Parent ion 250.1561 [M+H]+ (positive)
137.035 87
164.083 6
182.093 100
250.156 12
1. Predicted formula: C13H19N3O2
2. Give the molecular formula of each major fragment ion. 182.093 C8H12N3O2+, 164.083 C8H10N3O+, 137.035 C6H5N2O2+
3. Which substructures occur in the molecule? amide
4. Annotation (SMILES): CCN(C(=O)c1ccc(=O)n(C)n1)C1CCCC1
5. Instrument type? Bruker timsTOF Pro 2
6. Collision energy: 20 eV
7. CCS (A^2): 158.8
